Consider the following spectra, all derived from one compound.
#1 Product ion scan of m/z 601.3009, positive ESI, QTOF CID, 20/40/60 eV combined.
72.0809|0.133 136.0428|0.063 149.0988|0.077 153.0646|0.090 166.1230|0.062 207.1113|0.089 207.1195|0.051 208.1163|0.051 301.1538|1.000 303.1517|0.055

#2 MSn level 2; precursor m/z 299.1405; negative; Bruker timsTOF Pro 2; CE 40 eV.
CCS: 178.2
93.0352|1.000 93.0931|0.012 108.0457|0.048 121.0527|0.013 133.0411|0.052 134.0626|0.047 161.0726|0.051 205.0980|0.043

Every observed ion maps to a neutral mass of 300.1468 from 601.3009 as [2M+H]+; 300.1478 from 299.1405 as [M-H]-.
- Molecular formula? C17H20N2O3
- Which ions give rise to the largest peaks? from the [M-H]- precursor, 205.0980 C11H13N2O2-; 161.0726 C9H9N2O-; 133.0411 C7H5N2O-; 108.0457 C6H6NO-; 93.0352 C6H5O-
- Structure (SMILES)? Cc1cc(=O)c(C(=O)NC(C)C(C)Oc2ccccc2)c[nH]1
